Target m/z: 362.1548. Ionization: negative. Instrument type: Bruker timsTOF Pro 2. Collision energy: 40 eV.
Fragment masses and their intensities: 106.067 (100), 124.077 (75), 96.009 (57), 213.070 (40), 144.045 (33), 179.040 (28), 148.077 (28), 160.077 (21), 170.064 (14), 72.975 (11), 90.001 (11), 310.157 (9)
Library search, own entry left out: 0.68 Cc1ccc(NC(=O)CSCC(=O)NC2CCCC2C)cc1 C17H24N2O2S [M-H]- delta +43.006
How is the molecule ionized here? [M-H]-
Candidate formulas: C18H25N3O3S (+1.1 ppm), C13H26ClN7OS (+3.5 ppm), C11H28ClFN5O3P (+5.1 ppm), C18H25F4NS (-6.4 ppm), C9H24F2N7O4P (+7.0 ppm); 66 CHNOPSFCl formulas within 10 ppm
Formula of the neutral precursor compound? C18H25N3O3S
Major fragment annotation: 213.070 C9H13N2O2S-, 179.040 C9H9NOS-, 170.064 C8H12NOS-, 148.077 C9H10NO-, 124.077 C7H10NO-, 106.067 C7H8N-, 90.001 C2H4NOS-, 72.975 C2HOS-
double_bond_equivalents: 8
Any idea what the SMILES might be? Cc1ccc(NC(=O)CSCC(=O)NC2CCCC(C(N)=O)C2)cc1
